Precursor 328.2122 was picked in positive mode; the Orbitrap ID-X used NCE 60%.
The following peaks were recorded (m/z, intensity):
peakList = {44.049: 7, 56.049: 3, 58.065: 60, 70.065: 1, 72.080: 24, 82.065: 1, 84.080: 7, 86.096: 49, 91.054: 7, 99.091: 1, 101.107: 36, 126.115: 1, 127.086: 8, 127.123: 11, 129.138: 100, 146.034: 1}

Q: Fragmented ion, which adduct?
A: [M+H]+
Q: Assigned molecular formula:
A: C18H25N5O
Q: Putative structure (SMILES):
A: CCN1CCCN(C(=O)Nc2cnn(Cc3ccccc3)c2)CC1
